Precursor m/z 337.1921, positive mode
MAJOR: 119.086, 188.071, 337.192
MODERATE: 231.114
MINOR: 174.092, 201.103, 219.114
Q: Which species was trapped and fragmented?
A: [M+H]+
Q: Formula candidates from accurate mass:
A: C18H25FN2O3 (-0.3 ppm), C21H24N2O2 (+3.1 ppm), C16H25ClN6 (+5.7 ppm), C17H30ClFO3 (-5.7 ppm), C16H24F4N2O (+7.0 ppm); 30 CHNOPSFCl formulas within 10 ppm
Q: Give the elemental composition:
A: C21H24N2O2
Q: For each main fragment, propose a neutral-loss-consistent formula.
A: 231.114 C13H15N2O2+; 219.114 C12H15N2O2+; 188.071 C11H10NO2+; 119.086 C9H11+
Q: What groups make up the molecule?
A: amide, benzene ring
Q: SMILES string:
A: Cc1cccc(C)c1CN(C)C(=O)c1cccc(NC(=O)C2CC2)c1
Q: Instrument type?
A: Bruker timsTOF Pro 2
Q: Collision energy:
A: 20 eV
Q: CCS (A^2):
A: 186.5
